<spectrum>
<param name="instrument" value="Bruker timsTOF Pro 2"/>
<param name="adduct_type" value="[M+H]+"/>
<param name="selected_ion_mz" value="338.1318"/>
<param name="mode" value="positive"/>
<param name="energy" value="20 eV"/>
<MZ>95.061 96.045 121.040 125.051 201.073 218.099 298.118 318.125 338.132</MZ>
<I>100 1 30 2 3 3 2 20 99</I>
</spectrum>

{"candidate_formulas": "C11H20F5N3OS (-0.6 ppm), C16H17F2N3O3 (+2.2 ppm), C13H22Cl2FN5 (+2.7 ppm), C20H20NO2P (+4.0 ppm), C21H17F2NO (-9.8 ppm); 59 CHNOPSFCl formulas within 10 ppm", "formula": "C16H17F2N3O3", "fragments": "318.125 C16H17FN3O3+; 121.040 C6H5N2O+; 95.061 C5H7N2+", "neutral_losses": "FH (hydrogen fluoride) to 318.125", "smiles": "COc1ccc(CCNC(=O)Nc2ccncc2)cc1OC(F)F"}
